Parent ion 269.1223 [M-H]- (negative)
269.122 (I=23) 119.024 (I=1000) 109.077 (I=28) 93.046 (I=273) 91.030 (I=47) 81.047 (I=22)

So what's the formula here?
C12H16F2N4O
Which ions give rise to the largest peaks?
119.024 C6H3N2O-, 93.046 C5H5N2-, 91.030 C5H3N2-
Canonical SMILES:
O=C(Nc1cccnc1)N1CCN(CC(F)F)CC1
Instrument:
Bruker timsTOF Pro 2
Collision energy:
40 eV
Collision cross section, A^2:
162.9
